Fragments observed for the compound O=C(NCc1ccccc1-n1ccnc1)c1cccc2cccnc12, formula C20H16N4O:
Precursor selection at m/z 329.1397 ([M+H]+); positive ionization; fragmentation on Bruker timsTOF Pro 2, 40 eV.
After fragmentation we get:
156.0454 100 C10H6NO+
128.0505 21 C9H6N+
157.0769 13 C10H9N2+
130.0661 7 C9H8N+
